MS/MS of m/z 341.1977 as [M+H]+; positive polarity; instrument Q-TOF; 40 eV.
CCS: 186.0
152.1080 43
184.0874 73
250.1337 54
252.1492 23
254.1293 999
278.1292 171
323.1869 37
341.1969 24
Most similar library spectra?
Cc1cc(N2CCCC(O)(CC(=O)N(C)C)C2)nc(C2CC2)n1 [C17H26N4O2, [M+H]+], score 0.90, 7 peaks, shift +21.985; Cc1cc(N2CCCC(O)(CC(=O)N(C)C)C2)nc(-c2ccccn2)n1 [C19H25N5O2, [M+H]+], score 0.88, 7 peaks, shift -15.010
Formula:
C19H24N4O2
Assign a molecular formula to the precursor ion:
C19H25N4O2+
What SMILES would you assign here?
CN(C)C(=O)CC1(O)CCCN(c2ccnc(-c3ccccc3)n2)C1
Identify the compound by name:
2-[3-hydroxy-1-(2-phenylpyrimidin-4-yl)piperidin-3-yl]-N,N-dimethylacetamide
